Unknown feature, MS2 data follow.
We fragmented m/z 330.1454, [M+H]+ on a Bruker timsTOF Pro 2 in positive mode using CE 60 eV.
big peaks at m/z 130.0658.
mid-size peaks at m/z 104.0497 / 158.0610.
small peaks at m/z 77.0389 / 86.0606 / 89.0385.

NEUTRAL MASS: 329.1376
PRECURSOR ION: C17H20N3O4+
FRAGMENTS: 158.0610 C10H8NO+; 130.0658 C9H8N+
DIAGNOSTIC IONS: 77.0389 = phenyl
FORMULA: C17H19N3O4
RDBE: 10
GROUPS: amide, benzene ring, morpholine
SMILES: Cc1nc(-c2ccccc2)oc1C(=O)N1CCOCC1CC(N)=O
NAME: 2-[4-(4-methyl-2-phenyl-1,3-oxazole-5-carbonyl)morpholin-3-yl]acetamide
